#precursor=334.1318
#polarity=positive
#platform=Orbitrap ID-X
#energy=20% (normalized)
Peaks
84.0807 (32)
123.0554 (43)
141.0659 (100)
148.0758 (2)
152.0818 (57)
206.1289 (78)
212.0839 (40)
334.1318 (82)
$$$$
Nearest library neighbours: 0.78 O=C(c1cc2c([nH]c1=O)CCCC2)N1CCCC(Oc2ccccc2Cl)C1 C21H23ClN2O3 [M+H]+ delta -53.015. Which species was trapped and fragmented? [M+H]+. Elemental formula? C17H20ClN3O2. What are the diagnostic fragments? 84.0807 = tetrahydropyridinium (piperidine type). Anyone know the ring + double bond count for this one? 9. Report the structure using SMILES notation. Cc1[nH]nc(C(=O)N2CCC(Oc3ccccc3Cl)CC2)c1C.
